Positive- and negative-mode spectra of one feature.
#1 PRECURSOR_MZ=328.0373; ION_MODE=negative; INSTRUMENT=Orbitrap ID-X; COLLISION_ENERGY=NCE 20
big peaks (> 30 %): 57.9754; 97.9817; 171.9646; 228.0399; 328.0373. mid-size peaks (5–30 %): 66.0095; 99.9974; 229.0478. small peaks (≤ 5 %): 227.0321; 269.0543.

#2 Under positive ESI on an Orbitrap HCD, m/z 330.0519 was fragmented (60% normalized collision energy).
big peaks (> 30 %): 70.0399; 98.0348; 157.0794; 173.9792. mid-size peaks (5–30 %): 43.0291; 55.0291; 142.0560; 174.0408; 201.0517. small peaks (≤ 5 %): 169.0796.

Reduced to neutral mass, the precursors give 329.0446 from 328.0373 as [M-H]-; 329.0446 from 330.0519 as [M+H]+.
{"formula": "C11H15N5OS3", "fragments": "from the [M-H]- precursor, 229.0478 C9H13N2OS2-; 171.9646 C4H2N3OS2-; 99.9974 C2H2N3S-; 97.9817 C2N3S-; 57.9754 CNS-", "smiles": "CC(C)(C)c1csc(NC(=O)CSc2nnc(N)s2)n1"}
